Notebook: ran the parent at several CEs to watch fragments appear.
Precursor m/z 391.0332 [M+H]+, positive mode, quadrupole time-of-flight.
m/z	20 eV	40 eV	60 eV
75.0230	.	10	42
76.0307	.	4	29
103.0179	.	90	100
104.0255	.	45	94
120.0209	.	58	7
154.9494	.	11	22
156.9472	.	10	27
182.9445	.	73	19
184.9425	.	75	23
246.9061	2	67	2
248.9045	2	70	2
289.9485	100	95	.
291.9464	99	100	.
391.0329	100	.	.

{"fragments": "289.9485 C9H9BrNO3S+; 246.9061 C7H4BrO3S+; 182.9445 C7H4BrO+; 154.9494 C6H4Br+", "formula": "C14H19BrN2O4S", "smiles": "CC1CN(C(=O)c2ccc(Br)c(S(=O)(=O)N(C)C)c2)CCO1"}
